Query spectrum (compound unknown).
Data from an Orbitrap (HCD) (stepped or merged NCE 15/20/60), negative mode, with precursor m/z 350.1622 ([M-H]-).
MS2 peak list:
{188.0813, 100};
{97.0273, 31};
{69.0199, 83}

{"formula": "C19H21N5O2", "smiles": "COc1ccc(CCNC(=O)C(Cc2ccccc2)n2cnnn2)cc1"}
